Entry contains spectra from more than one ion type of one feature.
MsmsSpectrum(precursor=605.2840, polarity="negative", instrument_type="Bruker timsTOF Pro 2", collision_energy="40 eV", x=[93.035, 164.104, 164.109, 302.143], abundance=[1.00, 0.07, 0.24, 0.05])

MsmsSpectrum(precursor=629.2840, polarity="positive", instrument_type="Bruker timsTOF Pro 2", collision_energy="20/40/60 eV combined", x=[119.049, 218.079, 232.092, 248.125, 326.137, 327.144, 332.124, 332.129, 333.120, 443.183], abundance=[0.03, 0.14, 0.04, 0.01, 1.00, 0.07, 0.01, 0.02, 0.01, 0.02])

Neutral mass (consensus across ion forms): 303.1456 from 605.2840 as [2M-H]-; 303.1474 from 629.2840 as [2M+Na]+
Q: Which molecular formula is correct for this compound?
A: C17H21NO4
Q: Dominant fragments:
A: from the [2M+Na]+ precursor, 326.137 C17H21NNaO4+; 232.092 C11H15NNaO3+; 218.079 C10H13NNaO3+; 119.049 C8H7O+
Q: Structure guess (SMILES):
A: CC(COc1ccccc1)(NC(=O)C1CC1C1CC1)C(=O)O
